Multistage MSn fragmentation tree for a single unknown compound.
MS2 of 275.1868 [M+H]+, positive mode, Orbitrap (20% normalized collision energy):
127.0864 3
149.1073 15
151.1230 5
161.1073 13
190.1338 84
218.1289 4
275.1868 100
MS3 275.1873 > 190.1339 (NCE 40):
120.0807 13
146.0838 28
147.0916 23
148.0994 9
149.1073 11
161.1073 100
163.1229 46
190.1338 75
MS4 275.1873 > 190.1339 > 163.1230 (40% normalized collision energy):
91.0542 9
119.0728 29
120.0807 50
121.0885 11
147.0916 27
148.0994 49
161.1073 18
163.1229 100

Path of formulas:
C15H23N4O+ -(C4H7NO)-> C11H16N3+ -(CHN)-> C10H15N2+
{"formula": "C15H22N4O", "smiles": "C=CCNC(=O)CN1CCc2ccnc(N(C)C)c2C1"}
